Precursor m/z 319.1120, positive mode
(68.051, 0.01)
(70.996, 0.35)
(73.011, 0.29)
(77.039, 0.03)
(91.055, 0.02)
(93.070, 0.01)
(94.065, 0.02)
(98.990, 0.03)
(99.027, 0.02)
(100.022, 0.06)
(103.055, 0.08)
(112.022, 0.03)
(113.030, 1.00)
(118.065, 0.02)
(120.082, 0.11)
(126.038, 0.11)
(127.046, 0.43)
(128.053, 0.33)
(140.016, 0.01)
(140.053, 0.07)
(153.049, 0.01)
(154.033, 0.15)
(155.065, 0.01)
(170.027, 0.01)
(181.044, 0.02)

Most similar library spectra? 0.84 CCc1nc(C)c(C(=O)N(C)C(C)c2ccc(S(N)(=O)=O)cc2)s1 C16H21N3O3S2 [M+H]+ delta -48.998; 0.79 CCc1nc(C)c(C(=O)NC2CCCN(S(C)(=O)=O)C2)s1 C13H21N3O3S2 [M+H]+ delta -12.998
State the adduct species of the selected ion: [M+H]+
Neutral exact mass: 318.1038
Give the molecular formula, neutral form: C16H18N2O3S
Identify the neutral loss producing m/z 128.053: C10H9NO3
2D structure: CCc1nc(C)c(C(=O)NC(Cc2ccccc2)C(=O)O)s1
Instrument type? Bruker timsTOF Pro 2
Collision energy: 60 eV
CCS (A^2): 176.1
